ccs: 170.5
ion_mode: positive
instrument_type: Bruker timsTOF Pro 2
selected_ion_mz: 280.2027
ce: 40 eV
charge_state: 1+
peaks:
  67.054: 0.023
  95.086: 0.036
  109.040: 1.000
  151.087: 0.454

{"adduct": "[M+H]+", "formula": "C15H25N3O2", "rdbe": "5", "groups": "amide, alcohol, pyrazole", "smiles": "Cc1cc(C(=O)NCC2(CCO)CCC2)nn1C(C)C"}
